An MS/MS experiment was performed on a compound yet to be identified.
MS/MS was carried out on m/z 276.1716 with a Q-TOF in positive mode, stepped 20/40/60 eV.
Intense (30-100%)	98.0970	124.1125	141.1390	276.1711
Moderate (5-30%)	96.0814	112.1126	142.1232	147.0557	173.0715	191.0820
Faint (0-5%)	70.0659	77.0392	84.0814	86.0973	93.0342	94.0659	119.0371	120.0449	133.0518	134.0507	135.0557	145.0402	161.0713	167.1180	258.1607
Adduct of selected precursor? [M+H]+
Composition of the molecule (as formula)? C15H21N3O2
SMILES: OC(CNc1nc2ccccc2o1)CN1CCCCC1
